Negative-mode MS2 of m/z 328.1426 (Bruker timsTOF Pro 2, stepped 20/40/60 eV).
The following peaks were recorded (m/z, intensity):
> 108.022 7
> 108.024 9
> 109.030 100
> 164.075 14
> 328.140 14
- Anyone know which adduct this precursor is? [M-H]-
- Molecular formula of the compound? C16H19N5O3
- Annotate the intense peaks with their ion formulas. 164.075 C9H10NO2-; 109.030 C6H5O2-; 108.024 C6H4O2-; 108.022 C4H2N3O-
- SMILES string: c1cccc2c1OCC(CNC(=O)NCc1nnc3n1CCC3)O2
